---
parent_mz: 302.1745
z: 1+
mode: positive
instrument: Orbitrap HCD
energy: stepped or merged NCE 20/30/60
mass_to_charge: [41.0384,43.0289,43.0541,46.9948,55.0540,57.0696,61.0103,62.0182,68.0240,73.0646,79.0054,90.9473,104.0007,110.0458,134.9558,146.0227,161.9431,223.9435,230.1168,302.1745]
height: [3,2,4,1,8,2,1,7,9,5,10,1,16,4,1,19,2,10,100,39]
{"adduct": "[M+H]+", "formula": "C13H24ClN5O", "smiles": "CCCCCCNc1nc(Cl)nc(NC(C)(C)CO)n1"}
